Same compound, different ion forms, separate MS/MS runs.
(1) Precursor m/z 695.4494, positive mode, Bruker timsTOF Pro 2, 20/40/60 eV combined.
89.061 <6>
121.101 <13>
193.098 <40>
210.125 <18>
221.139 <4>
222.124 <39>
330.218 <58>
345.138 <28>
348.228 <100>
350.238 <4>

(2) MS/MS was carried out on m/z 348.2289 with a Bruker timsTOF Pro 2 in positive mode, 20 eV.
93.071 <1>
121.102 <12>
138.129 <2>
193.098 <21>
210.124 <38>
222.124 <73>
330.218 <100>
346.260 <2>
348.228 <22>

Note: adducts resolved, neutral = 347.2211 from 695.4494 as [2M+H]+; 347.2216 from 348.2289 as [M+H]+.
Elemental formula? C19H29N3O3. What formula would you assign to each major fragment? from the [2M+H]+ precursor, 348.228 C19H30N3O3+, 330.218 C19H28N3O2+, 222.124 C11H16N3O2+, 210.125 C10H16N3O2+, 193.098 C10H13N2O2+. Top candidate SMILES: Cc1nc(C(C)(C)C)[nH]c(=O)c1C(=O)N1CCC2(O)CCCCC2C1.
